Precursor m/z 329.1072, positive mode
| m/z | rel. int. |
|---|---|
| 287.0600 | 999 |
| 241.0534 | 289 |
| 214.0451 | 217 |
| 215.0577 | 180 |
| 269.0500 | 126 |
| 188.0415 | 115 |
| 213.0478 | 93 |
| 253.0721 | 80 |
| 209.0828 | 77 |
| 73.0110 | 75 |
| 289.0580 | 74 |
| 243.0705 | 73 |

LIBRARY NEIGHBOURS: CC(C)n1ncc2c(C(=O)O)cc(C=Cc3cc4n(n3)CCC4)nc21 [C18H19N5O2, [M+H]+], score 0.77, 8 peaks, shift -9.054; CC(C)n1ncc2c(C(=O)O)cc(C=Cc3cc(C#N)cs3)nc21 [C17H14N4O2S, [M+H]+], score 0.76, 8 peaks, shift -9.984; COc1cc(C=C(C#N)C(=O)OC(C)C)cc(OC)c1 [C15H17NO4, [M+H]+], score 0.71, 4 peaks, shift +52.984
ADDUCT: [M+H]+
CANDIDATE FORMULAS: C11H19F3N4S2 (-1.2 ppm), C16H16N4O2S (+1.6 ppm), C15H18ClFN2O3 (+2.8 ppm); 72 CHNOPSFCl formulas within 10 ppm
FORMULA: C16H16N4O2S
SMILES: Cc1cnc(C=Cc2cc(C(=O)O)c3cnn(C(C)C)c3n2)s1
INSTRUMENT: Bruker timsTOF Pro 2
COLLISION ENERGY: 40 eV
CCS: 186.8
